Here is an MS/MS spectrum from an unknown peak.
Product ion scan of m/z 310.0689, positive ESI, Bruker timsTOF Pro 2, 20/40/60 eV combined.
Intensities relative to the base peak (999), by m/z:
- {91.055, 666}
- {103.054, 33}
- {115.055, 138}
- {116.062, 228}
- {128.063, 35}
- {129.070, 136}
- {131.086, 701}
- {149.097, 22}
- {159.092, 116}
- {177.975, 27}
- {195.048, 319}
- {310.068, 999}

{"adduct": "[M+H]+", "neutral_mass": "309.0606", "precursor_ion": "C13H16N3O2S2+", "formula": "C13H15N3O2S2", "rdbe": "8", "groups": "aniline nitrogen, sulfonamide, benzene ring", "smiles": "c1cc(S(=O)(=O)Nc2nnc(C)s2)cc2c1CCCC2"}
